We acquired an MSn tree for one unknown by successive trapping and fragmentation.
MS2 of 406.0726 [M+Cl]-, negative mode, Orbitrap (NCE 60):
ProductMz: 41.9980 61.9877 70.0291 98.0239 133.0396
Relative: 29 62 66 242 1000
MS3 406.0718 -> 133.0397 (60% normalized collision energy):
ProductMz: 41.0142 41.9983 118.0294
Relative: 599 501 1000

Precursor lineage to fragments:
C19H18Cl2N3O3- -(C12H13Cl2NO2)-> C7H5N2O-
FORMULA	C19H18ClN3O3
NAME	N-(1,2-BENZOXAZOL-3-YL)-N'-[2-(4-CHLOROPHENYL)ETHYL]BUTANEDIAMIDE
SMILES	O=C(CCC(=O)Nc1noc2ccccc12)NCCc1ccc(Cl)cc1
